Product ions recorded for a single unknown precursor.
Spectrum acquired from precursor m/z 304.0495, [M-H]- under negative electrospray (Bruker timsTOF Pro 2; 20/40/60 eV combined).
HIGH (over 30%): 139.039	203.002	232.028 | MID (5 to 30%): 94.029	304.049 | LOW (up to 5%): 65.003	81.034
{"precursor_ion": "C11H14NO7S-", "formula": "C11H15NO7S", "smiles": "COC(=O)c1cc(S(=O)(=O)N(C)C(C)C(=O)O)oc1C", "name": "(2S)-2-[N-methyl-4-(methoxycarbonyl)-5-methylfuran-2-sulfonamido]propanoic acid"}
